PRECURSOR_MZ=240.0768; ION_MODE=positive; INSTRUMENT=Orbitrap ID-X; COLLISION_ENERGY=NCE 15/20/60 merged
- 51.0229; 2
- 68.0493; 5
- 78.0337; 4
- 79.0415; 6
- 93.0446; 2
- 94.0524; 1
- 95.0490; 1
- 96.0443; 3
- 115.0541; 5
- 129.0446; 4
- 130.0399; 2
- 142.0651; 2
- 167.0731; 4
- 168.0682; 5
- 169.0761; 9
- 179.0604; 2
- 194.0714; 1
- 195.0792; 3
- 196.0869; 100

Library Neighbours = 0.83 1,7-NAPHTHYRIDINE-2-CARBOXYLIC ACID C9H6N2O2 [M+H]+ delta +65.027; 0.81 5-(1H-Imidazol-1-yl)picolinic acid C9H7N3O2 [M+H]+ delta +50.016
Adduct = [M+H]+
Candidate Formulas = C13H9N3O2 (+0.2 ppm), C8H12F3N3S (-3.7 ppm), C8H10ClN7 (+3.8 ppm), C7H15Cl2N5 (-3.9 ppm); 7 CHNOPSFCl formulas within 5 ppm
Formula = C13H9N3O2
Fragments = 196.0869 C12H10N3+; 79.0415 C5H5N+; 78.0337 C5H4N+
Neutral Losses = CO2 (carbon dioxide) to 196.0869
Smiles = OC(=O)c1ncccc1-n1ncc2ccccc21
